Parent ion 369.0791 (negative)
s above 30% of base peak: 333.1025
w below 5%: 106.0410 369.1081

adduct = [M+Cl]-
candidate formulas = C15H18N4O3S (-0.8 ppm), C14H26Cl2F2S (-1.0 ppm), C15H24ClO4P (-1.1 ppm), C17H19ClF4 (-4.3 ppm); 39 CHNOPSFCl formulas within 5 ppm
formula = C15H18N4O3S
neutral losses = ClH (hydrogen chloride) to 333.1025
smiles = CCOc1ccccc1S(=O)(=O)NCCn1ccn2nccc12
instrument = Orbitrap ID-X
collision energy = NCE 15%
